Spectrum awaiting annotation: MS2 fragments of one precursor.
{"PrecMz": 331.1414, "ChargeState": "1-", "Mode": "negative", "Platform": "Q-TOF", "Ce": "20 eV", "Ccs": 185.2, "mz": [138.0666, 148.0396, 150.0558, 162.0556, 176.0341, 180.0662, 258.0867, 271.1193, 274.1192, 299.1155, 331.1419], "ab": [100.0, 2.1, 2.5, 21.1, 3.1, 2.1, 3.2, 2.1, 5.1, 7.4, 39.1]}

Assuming [M-H]-, subtracting the adduct gives 331.1414 + 1.0073 = 332.1487 Da for the neutral.
Entry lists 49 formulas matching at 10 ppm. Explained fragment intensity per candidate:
C16H20N4O4 +0.7 ppm, 100%
C14H22F2N4OS +1.3 ppm, 100%
C11H21ClN8O2 +3.2 ppm, 100%
C10H21N8O3P +3.8 ppm, 100%
C14H19F3N4O2 +8.0 ppm, 99%
Parsimony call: C16H20N4O4 (+0.7 ppm, RDBE 9) beats C11H21ClN8O2, which covers the fragments equally but needs more heteroatom kinds.
So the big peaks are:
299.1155 C15H15N4O3-, loss of methanol (CH4O)
274.1192 C14H16N3O3-, loss of C2H3NO
258.0867 C13H12N3O3-, loss of C3H7NO
176.0341 C9H6NO3-, loss of C7H13N3O
162.0556 C9H8NO2-, loss of C7H11N3O2
138.0666 C6H8N3O-, loss of C10H11NO3
So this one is 2-(2-methoxy-4-{[2-(4-methyl-1H-pyrazol-1-yl)acetamido]methyl}phenoxy)acetamide, C16H20N4O4, with SMILES COc1cc(CNC(=O)Cn2cc(C)cn2)ccc1OCC(N)=O.
